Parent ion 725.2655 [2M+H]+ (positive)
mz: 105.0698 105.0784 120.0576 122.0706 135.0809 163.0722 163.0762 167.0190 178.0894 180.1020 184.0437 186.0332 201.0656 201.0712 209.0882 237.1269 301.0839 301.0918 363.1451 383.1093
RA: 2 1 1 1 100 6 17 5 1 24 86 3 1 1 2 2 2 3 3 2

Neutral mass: 362.1300
Anyone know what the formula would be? C18H22N2O4S
Interpreted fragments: 184.0437 C8H10NO2S+, 180.1020 C10H14NO2+, 163.0762 C10H11O2+, 135.0809 C9H11O+
SMILES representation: COc1cc(CC(=O)NC(C)c2cccc(S(N)(=O)=O)c2)ccc1C
Name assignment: 2-(3-methoxy-4-methylphenyl)-N-[1-(3-sulfamoylphenyl)ethyl]acetamide
Instrument: Bruker timsTOF Pro 2
Energy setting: 60 eV
CCS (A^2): 260.7
